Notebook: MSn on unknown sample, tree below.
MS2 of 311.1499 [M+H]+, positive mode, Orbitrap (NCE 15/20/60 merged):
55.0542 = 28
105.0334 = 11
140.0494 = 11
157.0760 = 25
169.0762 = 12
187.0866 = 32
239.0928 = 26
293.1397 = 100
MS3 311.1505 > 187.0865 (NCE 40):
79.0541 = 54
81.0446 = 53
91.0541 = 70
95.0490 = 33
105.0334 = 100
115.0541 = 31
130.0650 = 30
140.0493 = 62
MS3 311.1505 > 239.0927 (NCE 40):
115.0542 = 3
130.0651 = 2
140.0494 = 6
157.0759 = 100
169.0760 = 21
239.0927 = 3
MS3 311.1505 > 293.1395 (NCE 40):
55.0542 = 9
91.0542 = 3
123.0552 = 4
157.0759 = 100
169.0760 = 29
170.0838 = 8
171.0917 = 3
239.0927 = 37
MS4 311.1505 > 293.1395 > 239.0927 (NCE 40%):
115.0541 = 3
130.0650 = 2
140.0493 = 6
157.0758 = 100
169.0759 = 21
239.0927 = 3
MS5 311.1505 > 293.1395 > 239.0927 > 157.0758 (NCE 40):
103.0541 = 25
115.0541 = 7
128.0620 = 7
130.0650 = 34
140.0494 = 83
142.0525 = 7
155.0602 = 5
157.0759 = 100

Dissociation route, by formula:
C17H19N4O2+ -(C6H8N2O)-> C11H11N2O+
C17H19N4O2+ -(C4H8O)-> C13H11N4O+
C17H19N4O2+ -(H2O)-> C17H17N4O+ -(C4H6)-> C13H11N4O+ -(C3H2N2O)-> C10H9N2+
FORMULA: C17H18N4O2
SMILES: OC(c1ccccc1)c1cnn(Cc2nc(CC3CC3)no2)c1
